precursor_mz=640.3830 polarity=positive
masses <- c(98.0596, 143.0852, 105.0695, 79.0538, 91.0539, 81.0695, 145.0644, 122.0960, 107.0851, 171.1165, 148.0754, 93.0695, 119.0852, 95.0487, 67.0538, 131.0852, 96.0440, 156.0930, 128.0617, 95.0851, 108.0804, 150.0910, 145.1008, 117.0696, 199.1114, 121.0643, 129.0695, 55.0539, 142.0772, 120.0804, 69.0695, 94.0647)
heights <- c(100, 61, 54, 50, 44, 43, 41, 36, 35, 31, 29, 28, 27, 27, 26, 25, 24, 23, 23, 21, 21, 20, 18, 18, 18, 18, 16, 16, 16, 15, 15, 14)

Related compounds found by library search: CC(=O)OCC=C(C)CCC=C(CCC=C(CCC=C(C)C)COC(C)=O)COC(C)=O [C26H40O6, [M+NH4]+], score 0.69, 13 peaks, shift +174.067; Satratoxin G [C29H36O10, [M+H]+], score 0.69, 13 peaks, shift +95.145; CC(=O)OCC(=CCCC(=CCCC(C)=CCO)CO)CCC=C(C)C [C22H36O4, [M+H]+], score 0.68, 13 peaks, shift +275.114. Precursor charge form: [M+H]+. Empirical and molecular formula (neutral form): C37H53NO8. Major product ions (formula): 143.0852 C11H11+, 105.0695 C8H9+, 98.0596 C5H8NO+. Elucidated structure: CON=C1CC2(CC3CC(CC=C(C)CC(C)C=CC=C4COC5C(O)C(C)=CC(C(=O)O3)C45O)O2)OC(C(C)=CC(C)C)C1C. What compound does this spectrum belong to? Moxidectin. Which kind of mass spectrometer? Orbitrap ID-X. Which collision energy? 60% (normalized).
